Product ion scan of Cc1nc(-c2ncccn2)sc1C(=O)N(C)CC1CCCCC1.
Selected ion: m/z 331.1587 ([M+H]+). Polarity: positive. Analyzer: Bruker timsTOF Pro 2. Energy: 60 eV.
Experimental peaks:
below 5%: m/z 191.0518
5-30%: m/z 70.9958	79.0299 [C4H3N2+]	134.0719	136.0095 [C6H4N2S+]	137.0171 [C6H5N2S+]	177.0357	204.0234 [C9H6N3OS+]
above 30% of base peak: m/z 106.0408	123.0019 [C5H3N2S+]	176.0288 [C8H6N3S+]	178.0443 [C8H8N3S+]
CCS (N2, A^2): 182.0
